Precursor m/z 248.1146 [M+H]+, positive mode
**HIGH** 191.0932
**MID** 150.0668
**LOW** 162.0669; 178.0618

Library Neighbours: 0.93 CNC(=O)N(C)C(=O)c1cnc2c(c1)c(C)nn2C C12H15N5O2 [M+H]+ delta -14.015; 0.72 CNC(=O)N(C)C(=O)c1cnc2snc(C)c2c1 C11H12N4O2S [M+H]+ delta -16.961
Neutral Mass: 247.1069
Candidate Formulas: C11H13N5O2 (+1.6 ppm), C8H14FN5O3 (-3.0 ppm), C9H18N3O3P (-5.1 ppm); 10 CHNOPSFCl formulas within 10 ppm
Formula: C11H13N5O2
Groups: amide; imide; urea; pyridine; pyrazole
Smiles: CNC(=O)N(C)C(=O)c1cnc2[nH]nc(C)c2c1
Instrument: Bruker timsTOF Pro 2
Collision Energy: 20 eV
Ccs: 158.2
